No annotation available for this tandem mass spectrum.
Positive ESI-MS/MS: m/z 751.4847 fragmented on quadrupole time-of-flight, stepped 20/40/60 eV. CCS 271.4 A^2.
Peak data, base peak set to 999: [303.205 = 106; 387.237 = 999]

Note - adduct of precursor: [2M+Na]+. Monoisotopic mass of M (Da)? 364.2474. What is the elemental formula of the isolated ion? C38H64N8NaO6+. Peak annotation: 387.237 C19H32N4NaO3+; 303.205 C16H28N2NaO2+. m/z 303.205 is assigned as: C16H28N2NaO2+. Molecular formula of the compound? C19H32N4O3. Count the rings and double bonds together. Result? 6. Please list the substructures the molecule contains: amide. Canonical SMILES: c1(C)nc(C2(NC(=O)CCCNC(=O)C(C)(C)C)CCCCCC2)no1.
